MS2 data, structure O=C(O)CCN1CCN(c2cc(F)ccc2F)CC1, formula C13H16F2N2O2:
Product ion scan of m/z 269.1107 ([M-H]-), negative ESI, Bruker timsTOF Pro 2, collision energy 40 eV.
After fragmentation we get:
[73.007]=2
[93.015]=56
[95.031]=15
[110.042]=5
[113.021]=68
[128.032]=26
[134.041]=35
[142.048]=100
[148.059]=8
[152.030]=4
[154.048]=24
[177.085]=5
[197.093]=6
Ion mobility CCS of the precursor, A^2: 169.2
